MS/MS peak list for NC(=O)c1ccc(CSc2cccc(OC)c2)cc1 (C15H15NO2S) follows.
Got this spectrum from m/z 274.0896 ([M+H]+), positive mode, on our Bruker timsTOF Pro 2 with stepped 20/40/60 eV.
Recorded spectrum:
- Intense (30-100%): 90.0474 [C7H6+], 118.0422 [C8H6O+], 135.0685 [C8H9NO+], 257.0639 [C15H13O2S+]
- Moderate (5-30%): 89.0396 [C7H5+], 92.0626 [C7H8+], 106.0661 [C7H8N+], 134.0608 [C8H8NO+], 149.0840, 229.0689 [C14H13OS+], 274.0903 [C15H16NO2S+]
- Faint (0-5%): 153.0375 [C8H9OS+]
Ion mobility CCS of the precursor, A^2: 156.7
